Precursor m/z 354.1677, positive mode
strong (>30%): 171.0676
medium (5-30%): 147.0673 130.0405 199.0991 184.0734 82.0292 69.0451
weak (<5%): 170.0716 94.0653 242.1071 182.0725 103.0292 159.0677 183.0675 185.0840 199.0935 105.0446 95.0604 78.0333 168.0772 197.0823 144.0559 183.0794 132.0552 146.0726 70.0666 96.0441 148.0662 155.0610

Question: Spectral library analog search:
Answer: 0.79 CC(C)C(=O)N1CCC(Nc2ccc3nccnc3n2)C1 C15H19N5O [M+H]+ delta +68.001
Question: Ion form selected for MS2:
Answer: [M+H]+
Question: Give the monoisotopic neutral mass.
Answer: 353.1600
Question: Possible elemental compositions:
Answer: C17H19N7O2 (+1.1 ppm), C21H23NO4 (-6.5 ppm), C17H24FN3O2S (+8.8 ppm); 52 CHNOPSFCl formulas within 10 ppm
Question: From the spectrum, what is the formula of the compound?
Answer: C17H19N7O2
Question: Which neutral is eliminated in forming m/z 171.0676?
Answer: C8H13N3O2
Question: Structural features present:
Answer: pyridine, pyrrolidine, pyrimidine
Question: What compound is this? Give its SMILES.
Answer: c12ncccc1cnc(NC1CCN(c3cc(=O)n(C)c(=O)n3C)C1)n2
Question: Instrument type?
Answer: Bruker timsTOF Pro 2
Question: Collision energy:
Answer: 60 eV
Question: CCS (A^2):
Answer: 176.8
